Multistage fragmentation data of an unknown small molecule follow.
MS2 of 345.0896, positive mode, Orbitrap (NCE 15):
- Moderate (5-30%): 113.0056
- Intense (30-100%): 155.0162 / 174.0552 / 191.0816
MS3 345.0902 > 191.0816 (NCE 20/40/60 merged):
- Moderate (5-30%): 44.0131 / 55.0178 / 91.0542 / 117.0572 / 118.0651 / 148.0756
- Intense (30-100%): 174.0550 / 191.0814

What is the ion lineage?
C17H17N2O4S+ -(C7H6O2S)-> C10H11N2O2+
- Which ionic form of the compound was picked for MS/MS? [M+H]+
- Which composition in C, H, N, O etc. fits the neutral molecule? C17H16N2O4S
- Translate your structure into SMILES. O=C(O)CC(NC(=O)c1ccc2c(c1)CCC(=O)N2)c1cccs1
